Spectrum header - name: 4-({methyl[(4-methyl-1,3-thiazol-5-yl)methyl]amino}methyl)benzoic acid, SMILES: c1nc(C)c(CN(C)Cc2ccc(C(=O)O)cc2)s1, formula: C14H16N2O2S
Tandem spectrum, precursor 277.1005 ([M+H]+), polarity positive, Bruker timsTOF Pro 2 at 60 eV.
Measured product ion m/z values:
# m/z	Relative	annotation
135.045	29	C8H7O2+
123.996	4
112.022	22	C5H6NS+
107.050	100	C7H7O+
100.021	13	C4H6NS+
89.037	3	C7H5+
85.011	13
79.054	3	C6H7+
77.039	15	C6H5+
Collision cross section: 161.9
